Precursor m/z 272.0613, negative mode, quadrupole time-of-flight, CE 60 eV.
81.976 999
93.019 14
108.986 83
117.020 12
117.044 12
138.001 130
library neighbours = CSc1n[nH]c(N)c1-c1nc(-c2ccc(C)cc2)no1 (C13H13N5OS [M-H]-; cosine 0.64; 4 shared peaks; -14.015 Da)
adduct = [M-H]-
formula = C12H11N5OS
precursor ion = C12H10N5OS-
smiles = CSc1n[nH]c(N)c1-c1nc(-c2ccccc2)no1
